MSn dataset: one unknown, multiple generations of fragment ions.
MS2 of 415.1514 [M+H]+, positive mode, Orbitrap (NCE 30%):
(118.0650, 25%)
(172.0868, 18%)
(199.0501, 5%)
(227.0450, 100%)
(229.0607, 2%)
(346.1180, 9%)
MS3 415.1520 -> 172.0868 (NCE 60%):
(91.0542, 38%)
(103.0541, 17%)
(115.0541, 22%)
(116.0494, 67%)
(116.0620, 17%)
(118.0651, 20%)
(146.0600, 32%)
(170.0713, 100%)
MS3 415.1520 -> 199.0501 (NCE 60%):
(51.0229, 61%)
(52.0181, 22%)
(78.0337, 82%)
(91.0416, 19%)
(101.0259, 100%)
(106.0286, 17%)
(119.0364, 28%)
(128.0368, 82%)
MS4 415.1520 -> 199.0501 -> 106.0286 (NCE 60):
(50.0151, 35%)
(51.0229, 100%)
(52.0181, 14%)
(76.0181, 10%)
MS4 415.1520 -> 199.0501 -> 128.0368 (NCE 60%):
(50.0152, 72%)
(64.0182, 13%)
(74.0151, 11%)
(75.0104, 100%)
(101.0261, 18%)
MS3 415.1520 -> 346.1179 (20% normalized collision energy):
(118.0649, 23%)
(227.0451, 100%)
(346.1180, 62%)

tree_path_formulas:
C22H19N6O3+ -(C12H9N3O3)-> C10H10N3+
C22H19N6O3+ -(C11H12N4O)-> C11H7N2O2+
C22H19N6O3+ -(C2H3N3)-> C20H16N3O3+
Formula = C22H18N6O3
Smiles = Cc1noc2nc(-c3ccco3)cc(C(=O)NCc3ccccc3Cn3cncn3)c12
